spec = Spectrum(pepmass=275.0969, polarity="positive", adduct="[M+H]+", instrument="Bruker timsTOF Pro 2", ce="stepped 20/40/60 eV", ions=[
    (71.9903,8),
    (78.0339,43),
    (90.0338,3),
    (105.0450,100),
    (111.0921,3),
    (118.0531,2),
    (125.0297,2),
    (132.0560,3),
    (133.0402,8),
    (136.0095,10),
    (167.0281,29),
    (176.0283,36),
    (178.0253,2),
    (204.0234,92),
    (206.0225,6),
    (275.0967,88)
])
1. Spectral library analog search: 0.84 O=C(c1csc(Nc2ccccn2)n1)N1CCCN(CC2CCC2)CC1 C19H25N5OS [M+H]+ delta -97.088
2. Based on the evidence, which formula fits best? C13H14N4OS
3. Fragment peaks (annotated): 204.0234 C9H6N3OS+; 176.0283 C8H6N3S+; 167.0281 C7H7N2OS+; 136.0095 C6H4N2S+; 78.0339 C5H4N+
4. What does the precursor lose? C4H9N (pyrrolidine) to 204.0234
5. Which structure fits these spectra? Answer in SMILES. O=C(c1csc(Nc2ccccn2)n1)N1CCCC1
